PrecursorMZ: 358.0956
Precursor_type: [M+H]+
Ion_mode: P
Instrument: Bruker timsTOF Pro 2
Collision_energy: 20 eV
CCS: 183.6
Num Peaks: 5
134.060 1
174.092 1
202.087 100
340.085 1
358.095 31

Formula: C18H16ClN3O3
Precursor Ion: C18H17ClN3O3+
Fragments: 202.087 C12H12NO2+
Groups: amide, methoxy, benzene ring, pyridine, aryl chloride
Smiles: COc1ccc(-c2nc(CCNC(=O)c3ccc(Cl)cn3)co2)cc1
